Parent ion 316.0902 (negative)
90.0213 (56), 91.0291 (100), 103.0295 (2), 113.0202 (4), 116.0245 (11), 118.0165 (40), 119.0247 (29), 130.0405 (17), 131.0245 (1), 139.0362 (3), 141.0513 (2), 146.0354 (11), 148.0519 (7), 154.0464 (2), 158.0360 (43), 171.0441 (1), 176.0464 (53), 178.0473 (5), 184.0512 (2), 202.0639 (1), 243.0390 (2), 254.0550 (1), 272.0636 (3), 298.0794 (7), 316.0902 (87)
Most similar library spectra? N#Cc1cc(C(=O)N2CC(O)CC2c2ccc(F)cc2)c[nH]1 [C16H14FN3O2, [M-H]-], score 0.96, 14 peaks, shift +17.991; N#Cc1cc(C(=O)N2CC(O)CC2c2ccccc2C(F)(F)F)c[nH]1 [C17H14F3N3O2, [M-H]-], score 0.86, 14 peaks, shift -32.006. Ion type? [M-H]-. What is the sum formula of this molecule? C16H13F2N3O2. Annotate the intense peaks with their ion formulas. 176.0464 C8H6N3O2-; 158.0360 C8H4N3O-; 130.0405 C7H4N3-; 119.0247 C6H3N2O-; 118.0165 C6H2N2O-; 116.0245 C6H2N3-; 91.0291 C5H3N2-; 90.0213 C5H2N2-. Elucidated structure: c1(C2CC(O)CN2C(=O)c2c[nH]c(C#N)c2)ccc(F)c(F)c1. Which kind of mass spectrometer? Bruker timsTOF Pro 2. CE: 40 eV. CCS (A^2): 183.2.
